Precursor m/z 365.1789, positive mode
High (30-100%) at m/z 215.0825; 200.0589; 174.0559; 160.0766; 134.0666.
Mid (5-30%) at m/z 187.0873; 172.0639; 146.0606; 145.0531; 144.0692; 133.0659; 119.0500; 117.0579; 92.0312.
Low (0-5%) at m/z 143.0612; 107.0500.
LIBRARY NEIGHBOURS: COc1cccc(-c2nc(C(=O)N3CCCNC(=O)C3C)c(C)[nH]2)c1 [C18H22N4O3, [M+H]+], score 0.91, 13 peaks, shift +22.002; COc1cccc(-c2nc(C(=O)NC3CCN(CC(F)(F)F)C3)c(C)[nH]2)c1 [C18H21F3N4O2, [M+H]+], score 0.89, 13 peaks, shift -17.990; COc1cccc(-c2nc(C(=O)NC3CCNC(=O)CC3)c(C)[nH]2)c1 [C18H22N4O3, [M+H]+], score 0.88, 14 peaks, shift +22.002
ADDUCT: [M+H]+
CANDIDATE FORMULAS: C18H22F2N4O2 (+1.5 ppm), C12H24N6O7 (+2.7 ppm), C23H25ClN2 (+2.7 ppm), C17H26F2O6 (+5.2 ppm), C13H20F4N8 (-8.5 ppm); 65 CHNOPSFCl formulas within 10 ppm
FORMULA: C18H22F2N4O2
PRECURSOR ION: C18H23F2N4O2+
FRAGMENTS: 215.0825 C12H11N2O2+, 144.0692 C6H9FN2O+, 134.0666 C5H8F2N2+, 92.0312 C3H4F2N+
SMILES: COc1cccc(-c2nc(C(=O)NC3CCN(CC(F)F)C3)c(C)[nH]2)c1
INSTRUMENT: Bruker timsTOF Pro 2
COLLISION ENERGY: 60 eV
CCS: 193.4
